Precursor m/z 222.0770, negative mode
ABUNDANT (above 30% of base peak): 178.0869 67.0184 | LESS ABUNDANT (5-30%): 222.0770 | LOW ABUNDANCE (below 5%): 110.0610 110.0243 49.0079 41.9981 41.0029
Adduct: [M-H]-
Formula: C11H13NO4
Fragments: 178.0869 C10H12NO2-, 67.0184 C4H3O-, 41.9981 CNO-
Diagnostic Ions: 41.9981 = cyanate
Smiles: O=C(O)C1CCCN(C(=O)c2ccco2)C1
Name: 1-(furan-2-carbonyl)piperidine-3-carboxylic Acid
Instrument: Orbitrap ID-X
Collision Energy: NCE 30%
